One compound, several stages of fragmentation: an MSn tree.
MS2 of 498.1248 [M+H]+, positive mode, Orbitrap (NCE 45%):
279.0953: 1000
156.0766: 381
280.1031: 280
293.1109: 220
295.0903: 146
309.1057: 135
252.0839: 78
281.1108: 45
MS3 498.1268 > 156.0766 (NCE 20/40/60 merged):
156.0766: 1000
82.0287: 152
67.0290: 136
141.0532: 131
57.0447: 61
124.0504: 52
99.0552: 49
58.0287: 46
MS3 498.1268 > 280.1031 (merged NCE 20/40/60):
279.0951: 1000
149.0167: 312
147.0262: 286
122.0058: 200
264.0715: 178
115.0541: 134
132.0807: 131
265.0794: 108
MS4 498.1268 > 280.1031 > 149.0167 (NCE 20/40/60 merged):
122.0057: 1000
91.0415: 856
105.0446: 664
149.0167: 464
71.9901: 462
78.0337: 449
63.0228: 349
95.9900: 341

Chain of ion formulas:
C23H24N5O4S2+ -(C17H14N2O2S2)-> C6H10N3O2+
Formula: C23H23N5O4S2
Smiles: CCc1ccc(-c2csc(Nc3ccc(S(=O)(=O)Nc4cc(OC)nc(OC)n4)cc3)n2)cc1
